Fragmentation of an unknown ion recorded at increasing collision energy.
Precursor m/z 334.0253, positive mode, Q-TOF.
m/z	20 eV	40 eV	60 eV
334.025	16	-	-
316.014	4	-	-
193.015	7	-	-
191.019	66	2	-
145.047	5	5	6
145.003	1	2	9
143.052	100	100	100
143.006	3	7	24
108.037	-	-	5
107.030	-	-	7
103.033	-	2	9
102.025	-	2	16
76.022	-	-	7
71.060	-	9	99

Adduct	[M+H]+
Fragments	191.019 C5H9N3OS2+, 143.006 C7H5ClF+
Formula	C12H13ClFN3OS2
Smiles	c1(CS(=O)Cc2c(F)cccc2Cl)nsc(N(C)C)n1
